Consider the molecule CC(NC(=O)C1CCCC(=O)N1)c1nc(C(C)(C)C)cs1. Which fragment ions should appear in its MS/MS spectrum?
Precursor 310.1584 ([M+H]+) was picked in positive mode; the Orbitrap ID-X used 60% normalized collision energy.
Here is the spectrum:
m=55.0178 h=6 C3H3O+ | m=57.0699 h=2 C4H9+ | m=58.9950 h=2 | m=70.0650 h=3 C4H8N+ | m=98.0600 h=11 C5H8NO+ | m=112.0215 h=6 C5H6NS+ | m=138.0372 h=4 C7H8NS+ | m=152.0528 h=18 C8H10NS+ | m=153.0606 h=58 C8H11NS+ | m=168.0841 h=100 C9H14NS+
